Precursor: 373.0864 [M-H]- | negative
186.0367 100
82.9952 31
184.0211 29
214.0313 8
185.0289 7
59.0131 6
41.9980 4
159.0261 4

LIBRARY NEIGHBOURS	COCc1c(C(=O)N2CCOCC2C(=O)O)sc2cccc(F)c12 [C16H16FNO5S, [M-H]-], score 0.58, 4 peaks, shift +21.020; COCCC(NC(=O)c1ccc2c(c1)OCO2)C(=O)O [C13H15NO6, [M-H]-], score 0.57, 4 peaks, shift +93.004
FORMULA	C18H18N2O5S
FRAGMENTS	41.9980 CNO-
SMILES	O=C(C1=C(O)C(=O)N(CCOCCO)C1c1ccccn1)c1cccs1
INSTRUMENT	Orbitrap ID-X
COLLISION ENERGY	60% (normalized)
